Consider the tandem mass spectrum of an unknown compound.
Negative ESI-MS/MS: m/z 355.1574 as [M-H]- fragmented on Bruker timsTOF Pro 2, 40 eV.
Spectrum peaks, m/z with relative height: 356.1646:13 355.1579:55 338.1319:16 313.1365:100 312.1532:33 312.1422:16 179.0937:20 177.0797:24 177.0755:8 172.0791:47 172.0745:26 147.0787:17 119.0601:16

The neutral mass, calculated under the [M-H]- assumption, is 355.1574 + 1.0073 = 356.1647 Da.
formula_candidates=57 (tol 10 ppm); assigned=C19H21FN4O2; error=-0.5 ppm; rdbe=11
Peak-by-peak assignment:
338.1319 C19H17FN3O2-, loss of ammonia (H3N)
312.1532 C18H19FN3O-, loss of isocyanic acid (CHNO)
179.0937 C8H11N4O-, loss of C11H9FO
119.0601 C7H7N2-, loss of C12H13FN2O2
Here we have 2-amino-6-(1-{1-[(2-fluorophenyl)methyl]cyclopropanecarbonyl}pyrrolidin-3-yl)pyrimidin-4-ol, C19H21FN4O2, whose SMILES is Nc1nc(O)cc(C2CCN(C(=O)C3(Cc4ccccc4F)CC3)C2)n1.
